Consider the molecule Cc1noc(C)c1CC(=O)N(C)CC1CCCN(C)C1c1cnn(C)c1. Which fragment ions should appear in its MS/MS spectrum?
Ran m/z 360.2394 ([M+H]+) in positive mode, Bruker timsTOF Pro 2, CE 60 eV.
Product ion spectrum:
big peaks (30-100%): 95.0606 [C5H7N2+] 135.0920 [C8H11N2+] | mid-size peaks (5-30%): 68.0497 [C4H6N+] 77.0387 [C6H5+] 79.0543 [C6H7+] 82.0652 [C5H8N+] 93.0450 [C5H5N2+] 94.0650 [C6H8N+] 96.0813 [C6H10N+] 106.0655 [C7H8N+] 107.0731 [C7H9N+] 108.0804 [C7H10N+] 110.0604 [C6H8NO+] 110.0963 [C7H12N+] 119.0609 [C7H7N2+] 120.0682 [C7H8N2+] 149.1064 [C9H13N2+] | small peaks (0-5%): 91.0539 [C7H7+] 93.0574 [C6H7N+] 118.0650 [C8H8N+]
Collision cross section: 181.8
